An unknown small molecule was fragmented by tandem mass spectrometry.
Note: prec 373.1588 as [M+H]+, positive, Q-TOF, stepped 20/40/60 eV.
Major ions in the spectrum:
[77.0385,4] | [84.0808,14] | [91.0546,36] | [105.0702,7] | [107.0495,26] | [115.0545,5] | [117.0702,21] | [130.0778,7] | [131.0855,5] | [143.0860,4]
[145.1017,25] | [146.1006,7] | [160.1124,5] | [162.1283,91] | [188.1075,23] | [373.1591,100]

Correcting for [M+H]+, the parent compound comes out at 373.1588 - 1.0073 = 372.1515 Da.
Mass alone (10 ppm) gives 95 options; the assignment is C20H24N2O3S, error +2.0 ppm, RDBE 10.
Fragment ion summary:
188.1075 C12H14NO+, loss of C8H11NO2S
162.1283 C11H16N+, loss of C9H9NO3S
145.1017 C11H13+, loss of C9H12N2O3S
117.0702 C9H9+, loss of C11H16N2O3S
105.0702 C8H9+, loss of C12H16N2O3S
91.0546 C7H7+, loss of C13H18N2O3S; benzyl/tropylium
84.0808 C5H10N+, loss of C15H15NO3S; tetrahydropyridinium (piperidine type)
Output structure S(C)(=O)(=O)c1ccc(CNC(=O)N2CCC(c3ccccc3)CC2)cc1, formula C20H24N2O3S.
